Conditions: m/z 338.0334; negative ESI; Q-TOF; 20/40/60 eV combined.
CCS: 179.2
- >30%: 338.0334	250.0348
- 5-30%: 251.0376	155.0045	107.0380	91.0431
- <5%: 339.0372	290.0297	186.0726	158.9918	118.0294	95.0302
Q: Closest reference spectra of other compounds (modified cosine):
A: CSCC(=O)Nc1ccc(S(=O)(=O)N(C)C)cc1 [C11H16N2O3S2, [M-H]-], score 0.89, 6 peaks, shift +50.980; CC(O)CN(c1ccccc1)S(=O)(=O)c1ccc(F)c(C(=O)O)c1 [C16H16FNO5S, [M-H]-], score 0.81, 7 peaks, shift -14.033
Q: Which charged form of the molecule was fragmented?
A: [M-H]-
Q: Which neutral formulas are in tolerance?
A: C16H10N3O4P (-0.6 ppm), C7H16ClF2N5O2S2 (+1.4 ppm), C15H14FNO3S2 (+2.3 ppm), C10H18ClF3NO2PS (-8.8 ppm); 104 CHNOPSFCl formulas within 10 ppm
Q: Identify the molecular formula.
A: C15H14FNO3S2
Q: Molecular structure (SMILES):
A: CSCC(=O)Nc1ccc(S(=O)(=O)c2ccc(F)cc2)cc1
Q: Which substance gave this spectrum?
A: N-[4-(4-fluorobenzenesulfonyl)phenyl]-2-(methylsulfanyl)acetamide
